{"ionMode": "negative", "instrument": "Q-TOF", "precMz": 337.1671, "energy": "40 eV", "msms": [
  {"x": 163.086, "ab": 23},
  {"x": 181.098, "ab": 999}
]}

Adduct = [M-H]-
Candidate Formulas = C19H22N4O2 (+0.3 ppm), C16H26ClF3N2 (+2.1 ppm), C14H23ClN8 (+2.8 ppm); 36 CHNOPSFCl formulas within 10 ppm
Formula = C19H22N4O2
Groups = ester; benzene ring; imidazole; pyrazole
Smiles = Cc1nn(C)c(C)c1CCC(=O)OCc1ccc(-c2c[nH]cn2)cc1
Name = [4-(1H-imidazol-4-yl)phenyl]methyl 3-(1,3,5-trimethyl-1H-pyrazol-4-yl)propanoate
